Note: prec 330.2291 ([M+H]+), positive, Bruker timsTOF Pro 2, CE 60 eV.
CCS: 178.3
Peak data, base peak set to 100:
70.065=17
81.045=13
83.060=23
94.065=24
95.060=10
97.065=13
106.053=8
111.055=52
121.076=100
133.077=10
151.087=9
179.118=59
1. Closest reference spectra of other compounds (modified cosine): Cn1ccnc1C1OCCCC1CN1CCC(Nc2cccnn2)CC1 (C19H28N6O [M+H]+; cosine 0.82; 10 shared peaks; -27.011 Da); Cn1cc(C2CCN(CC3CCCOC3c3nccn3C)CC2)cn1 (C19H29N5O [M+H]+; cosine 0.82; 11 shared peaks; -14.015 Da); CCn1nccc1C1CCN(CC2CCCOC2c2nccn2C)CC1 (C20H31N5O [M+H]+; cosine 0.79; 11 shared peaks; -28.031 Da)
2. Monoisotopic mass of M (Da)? 329.2216
3. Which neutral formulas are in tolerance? C18H27N5O (+0.8 ppm), C16H32N3O2P (-4.2 ppm), C17H31NO5 (+4.9 ppm); 12 CHNOPSFCl formulas within 10 ppm
4. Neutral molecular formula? C18H27N5O
5. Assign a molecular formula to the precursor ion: C18H28N5O+
6. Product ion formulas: 179.118 C10H15N2O+; 121.076 C7H9N2+; 111.055 C5H7N2O+
7. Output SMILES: Cn1ccnc1C1OCCCC1CN1CCC(c2c[nH]cn2)CC1
